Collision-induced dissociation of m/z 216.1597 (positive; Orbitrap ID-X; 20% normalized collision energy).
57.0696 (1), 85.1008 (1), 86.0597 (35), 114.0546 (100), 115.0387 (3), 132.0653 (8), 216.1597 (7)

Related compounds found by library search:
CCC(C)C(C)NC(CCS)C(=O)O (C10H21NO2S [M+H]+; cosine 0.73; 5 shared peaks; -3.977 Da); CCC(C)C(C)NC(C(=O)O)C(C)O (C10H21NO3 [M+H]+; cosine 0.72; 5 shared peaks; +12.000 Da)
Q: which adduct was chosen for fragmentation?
[M+H]+
Mass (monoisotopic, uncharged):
215.1521
Formulas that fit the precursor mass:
C11H21NO3 (+1.3 ppm)
What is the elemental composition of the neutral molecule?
C11H21NO3
Which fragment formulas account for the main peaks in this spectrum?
132.0653 C5H10NO3+, 114.0546 C5H8NO2+, 86.0597 C4H8NO+
Any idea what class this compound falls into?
Carboxylic acids and derivatives / Amino acids, peptides, and analogues
Canonical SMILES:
CCCCCCOC(=O)CCC(=O)CN
Compound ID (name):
Hexaminolevulinate
